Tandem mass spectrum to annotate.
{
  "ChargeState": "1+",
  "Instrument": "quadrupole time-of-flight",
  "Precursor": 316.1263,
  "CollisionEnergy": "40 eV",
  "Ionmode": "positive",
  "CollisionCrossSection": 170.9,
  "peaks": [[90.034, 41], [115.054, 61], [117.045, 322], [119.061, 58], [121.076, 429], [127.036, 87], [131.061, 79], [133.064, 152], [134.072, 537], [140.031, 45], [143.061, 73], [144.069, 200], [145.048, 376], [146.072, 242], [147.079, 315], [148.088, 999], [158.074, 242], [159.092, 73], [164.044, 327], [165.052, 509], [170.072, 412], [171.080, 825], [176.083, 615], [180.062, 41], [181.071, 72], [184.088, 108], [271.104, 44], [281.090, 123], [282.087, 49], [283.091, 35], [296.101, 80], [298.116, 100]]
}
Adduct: [M+H]+
Formula: C17H15F2N3O
Smiles: C(#N)c1c(C)ccnc1N1CC(O)CC1c1ccc(F)c(F)c1
Name: 2-[2-(3,4-difluorophenyl)-4-hydroxypyrrolidin-1-yl]-4-methylpyridine-3-carbonitrile
